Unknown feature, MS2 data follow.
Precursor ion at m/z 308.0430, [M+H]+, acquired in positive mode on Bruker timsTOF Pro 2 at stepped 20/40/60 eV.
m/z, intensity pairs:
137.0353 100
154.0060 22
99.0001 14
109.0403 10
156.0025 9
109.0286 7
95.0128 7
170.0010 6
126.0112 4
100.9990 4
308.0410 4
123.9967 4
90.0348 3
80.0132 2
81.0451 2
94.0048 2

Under [M+H]+, neutral M equals 308.0430 - 1.0073 = 307.0357 Da.
Q: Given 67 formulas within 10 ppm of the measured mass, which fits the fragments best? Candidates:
C13H10ClN3O4 -0.8 ppm, 100%
C11H6FN5O5 +1.4 ppm, 100%
C8H7F2N5O6 -2.3 ppm, 100%
C11H9N5O4S -5.9 ppm, 100%
In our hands C13H10ClN3O4 and C11H6FN5O5 covered the product ions equally; we went with C13H10ClN3O4 (-0.8 ppm, RDBE 10).
Identify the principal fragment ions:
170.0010 C7H5ClNO2+, loss of C6H6N2O2
154.0060 C7H5ClNO+, loss of C6H6N2O3
137.0353 C6H5N2O2+, loss of C7H6ClNO2
126.0112 C6H5ClN+, loss of C7H6N2O4
123.9967 C6H3ClN+, loss of C7H8N2O4
109.0403 C5H5N2O+, loss of C8H6ClNO3
Portions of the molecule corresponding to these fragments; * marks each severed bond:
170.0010 *Nc1cc(Cl)cc(C(=O)O)c1
137.0353 *C(=O)c1ccc(=O)n(C)n1
126.0112 *Nc1cc(*)cc(Cl)c1
123.9967 *Nc1cc(*)cc(Cl)c1
Compound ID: 3-chloro-5-(1-methyl-6-oxo-1,6-dihydropyridazine-3-amido)benzoic acid; molecular formula C13H10ClN3O4; SMILES Cn1nc(C(=O)Nc2cc(Cl)cc(C(=O)O)c2)ccc1=O
